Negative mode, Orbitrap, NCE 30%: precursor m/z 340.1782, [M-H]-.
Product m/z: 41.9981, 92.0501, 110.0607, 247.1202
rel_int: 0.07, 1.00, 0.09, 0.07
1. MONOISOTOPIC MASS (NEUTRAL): 341.1852
2. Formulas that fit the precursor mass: C9H25FN9O2P (+0.6 ppm), C18H23N5O2 (+0.9 ppm), C13H24ClN9 (+3.4 ppm), C13H23F4N5O (+4.7 ppm), C17H27NO6 (+4.8 ppm); 16 CHNOPSFCl formulas within 5 ppm
3. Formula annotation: C18H23N5O2
4. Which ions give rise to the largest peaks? 247.1202 C12H15N4O2-, 110.0607 C6H8NO-, 92.0501 C6H6N-, 41.9981 CNO-
5. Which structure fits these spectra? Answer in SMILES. CN(C(=O)C1CCCN(C(=O)Nc2ccccc2)C1)c1cnn(C)c1
